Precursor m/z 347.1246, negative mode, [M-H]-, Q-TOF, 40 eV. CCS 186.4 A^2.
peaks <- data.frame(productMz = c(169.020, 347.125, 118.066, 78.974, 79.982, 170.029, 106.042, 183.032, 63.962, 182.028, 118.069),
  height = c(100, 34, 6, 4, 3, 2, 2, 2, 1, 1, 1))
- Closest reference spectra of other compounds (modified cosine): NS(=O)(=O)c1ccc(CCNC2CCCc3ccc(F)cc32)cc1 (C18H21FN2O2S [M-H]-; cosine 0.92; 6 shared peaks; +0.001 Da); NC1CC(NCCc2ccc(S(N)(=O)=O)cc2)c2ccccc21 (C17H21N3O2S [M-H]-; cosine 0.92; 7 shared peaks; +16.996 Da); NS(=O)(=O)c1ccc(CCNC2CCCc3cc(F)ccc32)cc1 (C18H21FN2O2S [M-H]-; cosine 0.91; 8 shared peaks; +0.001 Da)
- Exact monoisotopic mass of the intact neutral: 348.1308
- Molecular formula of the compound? C18H21FN2O2S
- Rings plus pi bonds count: 9
- Write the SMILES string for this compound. CC1Cc2ccc(F)cc2C1NCCc1ccc(S(N)(=O)=O)cc1
- What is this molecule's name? 4-{2-[(6-fluoro-2-methyl-2,3-dihydro-1H-inden-1-yl)amino]ethyl}benzene-1-sulfonamide
